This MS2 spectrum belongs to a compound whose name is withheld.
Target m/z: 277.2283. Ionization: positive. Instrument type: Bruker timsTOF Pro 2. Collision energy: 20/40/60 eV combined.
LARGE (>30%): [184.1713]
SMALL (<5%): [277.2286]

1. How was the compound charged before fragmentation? [M+H]+
2. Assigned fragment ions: 184.1713 C11H22NO+
3. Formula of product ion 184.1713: C11H22NO+
4. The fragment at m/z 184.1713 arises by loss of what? C6H7N
5. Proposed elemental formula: C17H28N2O
6. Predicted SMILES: C(C)(CNC(=O)C(C)(CC)CCC)Nc1ccccc1
